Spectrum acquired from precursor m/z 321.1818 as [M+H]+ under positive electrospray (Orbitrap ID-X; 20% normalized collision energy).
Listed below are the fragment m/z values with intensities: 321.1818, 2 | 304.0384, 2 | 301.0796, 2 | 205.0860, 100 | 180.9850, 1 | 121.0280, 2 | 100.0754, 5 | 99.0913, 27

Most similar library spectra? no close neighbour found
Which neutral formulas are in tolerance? C14H25FN2O5 (-0.7 ppm), C10H21F5N6 (-0.8 ppm), C15H29O5P (-2.3 ppm), C17H24N2O4 (+2.9 ppm), C15H29FN2S2 (-3.4 ppm); 12 CHNOPSFCl formulas within 5 ppm
What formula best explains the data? C17H24N2O4
Inferred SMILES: C=CCc1cc(C(=O)NCCCC(=O)NC)cc(OC)c1OC
